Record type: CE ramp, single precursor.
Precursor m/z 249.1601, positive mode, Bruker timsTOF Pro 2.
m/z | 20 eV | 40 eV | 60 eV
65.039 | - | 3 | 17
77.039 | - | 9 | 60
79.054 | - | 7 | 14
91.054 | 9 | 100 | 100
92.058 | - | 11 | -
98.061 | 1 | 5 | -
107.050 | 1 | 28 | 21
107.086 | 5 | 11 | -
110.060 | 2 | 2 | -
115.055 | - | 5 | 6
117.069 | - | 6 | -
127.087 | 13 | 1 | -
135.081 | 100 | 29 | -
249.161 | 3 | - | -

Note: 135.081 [C9H11O+] is the top peak at low CE, replaced by 91.054 [C7H7+] once the energy is high.
Give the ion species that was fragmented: [M+H]+. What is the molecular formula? C14H20N2O2. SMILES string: CCOc1ccccc1CNC1CCC(=O)NC1. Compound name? 5-{[(2-ethoxyphenyl)methyl]amino}piperidin-2-one.
